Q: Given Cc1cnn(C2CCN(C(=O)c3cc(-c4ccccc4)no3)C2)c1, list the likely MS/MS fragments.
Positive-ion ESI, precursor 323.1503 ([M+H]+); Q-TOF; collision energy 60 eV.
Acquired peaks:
mz[77.0389]=100 (C6H5+)
mz[116.0500]=48 (C8H6N+)
mz[144.0450]=41 (C9H6NO+)
mz[89.0389]=16
mz[83.0607]=6 (C4H7N2+)
mz[70.0656]=4 (C4H8N+)
CCS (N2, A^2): 181.6
